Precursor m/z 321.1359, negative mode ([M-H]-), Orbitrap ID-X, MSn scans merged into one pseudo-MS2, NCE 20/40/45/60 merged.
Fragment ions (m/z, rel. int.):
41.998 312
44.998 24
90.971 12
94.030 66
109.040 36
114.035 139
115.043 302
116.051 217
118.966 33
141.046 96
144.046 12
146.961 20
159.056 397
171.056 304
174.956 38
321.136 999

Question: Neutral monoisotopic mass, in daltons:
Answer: 322.1430
Question: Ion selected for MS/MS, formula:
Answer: C18H17N4O2-
Question: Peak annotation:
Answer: 171.056 C10H7N2O-; 159.056 C9H7N2O-; 141.046 C9H5N2-; 116.051 C8H6N-; 115.043 C8H5N-; 114.035 C8H4N-; 94.030 C5H4NO-; 41.998 CNO-
Question: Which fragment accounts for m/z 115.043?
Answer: C8H5N-
Question: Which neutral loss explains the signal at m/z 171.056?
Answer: C8H10N2O
Question: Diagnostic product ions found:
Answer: 41.998 = cyanate
Question: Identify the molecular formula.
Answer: C18H18N4O2
Question: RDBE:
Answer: 12
Question: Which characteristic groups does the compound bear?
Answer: amide, benzene ring, indole
Question: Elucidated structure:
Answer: Cc1ccc(=O)n(CC2CN(C(=O)c3ccc4cc[nH]c4c3)C2)n1
